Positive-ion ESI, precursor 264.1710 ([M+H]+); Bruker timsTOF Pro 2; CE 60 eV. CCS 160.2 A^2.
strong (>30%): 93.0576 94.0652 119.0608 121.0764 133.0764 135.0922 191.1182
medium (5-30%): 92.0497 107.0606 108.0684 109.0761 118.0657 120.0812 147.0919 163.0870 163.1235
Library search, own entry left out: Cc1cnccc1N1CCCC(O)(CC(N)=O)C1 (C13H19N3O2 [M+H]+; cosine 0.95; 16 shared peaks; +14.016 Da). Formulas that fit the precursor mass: C14H21N3O2 (+1.3 ppm), C11H22FN3O3 (-3.0 ppm), C9H22ClN7 (+4.6 ppm), C13H26ClNO2 (-5.6 ppm), C7H18FN9O (+7.2 ppm); 7 CHNOPSFCl formulas within 10 ppm. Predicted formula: C14H21N3O2. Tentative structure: CNC(=O)CC1(O)CCCN(c2ccncc2C)C1.
